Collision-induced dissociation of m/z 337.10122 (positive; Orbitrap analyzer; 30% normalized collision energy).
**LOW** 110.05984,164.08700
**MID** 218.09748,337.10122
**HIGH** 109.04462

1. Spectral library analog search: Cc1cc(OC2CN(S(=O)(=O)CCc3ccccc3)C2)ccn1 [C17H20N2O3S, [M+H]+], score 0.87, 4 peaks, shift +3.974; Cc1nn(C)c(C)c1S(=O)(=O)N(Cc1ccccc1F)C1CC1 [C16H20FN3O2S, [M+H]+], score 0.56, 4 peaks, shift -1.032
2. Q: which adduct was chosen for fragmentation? [M+H]+
3. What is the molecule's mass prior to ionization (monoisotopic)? 336.0944
4. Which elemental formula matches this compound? C16H17FN2O3S
5. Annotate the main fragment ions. 110.05984 C6H8NO+; 109.04462 C7H6F+
6. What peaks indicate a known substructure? 109.04462 = fluorobenzyl
7. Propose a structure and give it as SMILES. Cc1cc(OC2CN(S(=O)(=O)Cc3ccc(F)cc3)C2)ccn1
8. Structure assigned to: 4-({1-[(4-fluorophenyl)methanesulfonyl]azetidin-3-yl}oxy)-2-methylpyridine
